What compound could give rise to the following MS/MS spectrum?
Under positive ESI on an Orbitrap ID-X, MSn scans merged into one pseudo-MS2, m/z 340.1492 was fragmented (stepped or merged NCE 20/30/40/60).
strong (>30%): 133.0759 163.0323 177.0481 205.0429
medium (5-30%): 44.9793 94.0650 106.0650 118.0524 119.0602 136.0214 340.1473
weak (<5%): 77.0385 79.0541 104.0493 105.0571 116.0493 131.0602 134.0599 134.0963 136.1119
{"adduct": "[M+NH4]+", "formula": "C14H13F3N6", "smiles": "CN(CCc1ccncc1)c1ccc2nnc(C(F)(F)F)n2n1"}
